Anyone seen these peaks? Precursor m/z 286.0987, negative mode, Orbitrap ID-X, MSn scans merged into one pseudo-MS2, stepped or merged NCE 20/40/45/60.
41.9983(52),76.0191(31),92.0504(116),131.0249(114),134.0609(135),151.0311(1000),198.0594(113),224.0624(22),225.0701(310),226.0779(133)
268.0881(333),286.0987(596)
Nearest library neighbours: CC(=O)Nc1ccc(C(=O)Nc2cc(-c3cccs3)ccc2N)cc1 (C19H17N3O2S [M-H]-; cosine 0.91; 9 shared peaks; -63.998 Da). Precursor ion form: [M-H]-. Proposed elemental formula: C15H14FN3O2. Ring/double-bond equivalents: 10. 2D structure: CC(=O)Nc1ccc(C(=O)Nc2ccc(F)cc2N)cc1.
